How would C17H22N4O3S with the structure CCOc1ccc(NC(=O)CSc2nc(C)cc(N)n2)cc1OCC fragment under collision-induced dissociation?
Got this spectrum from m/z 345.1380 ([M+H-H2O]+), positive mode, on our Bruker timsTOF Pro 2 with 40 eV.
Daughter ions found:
strong (>30%): 135.044
medium (5-30%): 77.039 107.049 204.102
